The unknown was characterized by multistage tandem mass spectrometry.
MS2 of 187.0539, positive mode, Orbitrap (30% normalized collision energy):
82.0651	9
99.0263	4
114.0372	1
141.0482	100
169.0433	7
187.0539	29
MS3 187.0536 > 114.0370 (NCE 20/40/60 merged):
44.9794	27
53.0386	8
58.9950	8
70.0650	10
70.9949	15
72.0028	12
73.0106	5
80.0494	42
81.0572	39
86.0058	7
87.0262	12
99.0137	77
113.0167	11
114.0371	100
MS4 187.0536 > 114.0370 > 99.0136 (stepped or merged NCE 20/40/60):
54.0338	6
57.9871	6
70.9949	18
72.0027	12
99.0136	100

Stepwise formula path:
C7H11N2O2S+ -(C2H3NO2)-> C5H8NS+ -(CH3)-> C4H5NS+
1. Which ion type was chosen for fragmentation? [M+H]+
2. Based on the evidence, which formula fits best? C7H10N2O2S
3. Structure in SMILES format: c1(C(C)C)sc(N)nc1C(=O)O
